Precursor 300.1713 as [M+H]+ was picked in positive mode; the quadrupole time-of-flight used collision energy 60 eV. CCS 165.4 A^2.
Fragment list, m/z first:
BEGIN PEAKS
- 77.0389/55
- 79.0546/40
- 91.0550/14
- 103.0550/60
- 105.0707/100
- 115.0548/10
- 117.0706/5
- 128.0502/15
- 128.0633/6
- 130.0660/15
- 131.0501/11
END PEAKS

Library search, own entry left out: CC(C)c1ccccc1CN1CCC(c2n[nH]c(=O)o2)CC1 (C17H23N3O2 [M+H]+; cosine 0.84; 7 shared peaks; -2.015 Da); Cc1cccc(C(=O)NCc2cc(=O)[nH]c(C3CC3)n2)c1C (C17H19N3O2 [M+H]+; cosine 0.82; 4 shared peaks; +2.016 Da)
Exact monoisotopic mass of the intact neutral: 299.1634
What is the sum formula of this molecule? C17H21N3O2
Proposed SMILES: C=CCN(CCc1ccccc1)C(=O)NCc1cc(C)on1
